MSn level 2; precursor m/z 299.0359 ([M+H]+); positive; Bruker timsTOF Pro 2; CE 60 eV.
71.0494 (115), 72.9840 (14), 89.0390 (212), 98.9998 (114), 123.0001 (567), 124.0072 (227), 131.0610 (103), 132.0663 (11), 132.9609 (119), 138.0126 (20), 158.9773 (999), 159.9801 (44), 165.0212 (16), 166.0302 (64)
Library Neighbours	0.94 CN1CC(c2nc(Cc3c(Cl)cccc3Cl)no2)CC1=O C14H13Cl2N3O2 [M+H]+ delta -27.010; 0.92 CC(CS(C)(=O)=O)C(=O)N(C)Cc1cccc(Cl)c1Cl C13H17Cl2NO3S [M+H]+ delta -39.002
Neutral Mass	298.0276
Formula	C13H12Cl2N2O2
Fragments	158.9773 C7H5Cl2+, 123.0001 C7H4Cl+, 89.0390 C7H5+, 71.0494 C4H7O+
Rdbe	8
Smiles	C1CCC(c2nc(Cc3c(Cl)cccc3Cl)no2)O1
